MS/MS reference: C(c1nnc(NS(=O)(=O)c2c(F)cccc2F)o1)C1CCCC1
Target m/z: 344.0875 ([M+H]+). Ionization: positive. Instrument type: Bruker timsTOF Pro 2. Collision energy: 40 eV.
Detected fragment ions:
99.0433;15 101.0201;10 113.0201;50(C6H3F2+) 129.0152;87 141.0262;29 166.0981;6 176.9822;100(C6H3F2O2S+)
CCS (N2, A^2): 174.3
